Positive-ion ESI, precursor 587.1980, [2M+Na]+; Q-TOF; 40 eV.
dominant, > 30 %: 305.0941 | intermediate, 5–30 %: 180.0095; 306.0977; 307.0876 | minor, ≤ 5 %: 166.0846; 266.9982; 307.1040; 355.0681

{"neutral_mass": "282.1038", "formula": "C13H18N2O3S", "rdbe": "6", "smiles": "O=C(CCc1nccs1)NC1(C(=O)O)CCCCC1", "name": "1-[3-(1,3-thiazol-2-yl)propanamido]cyclohexane-1-carboxylic acid"}
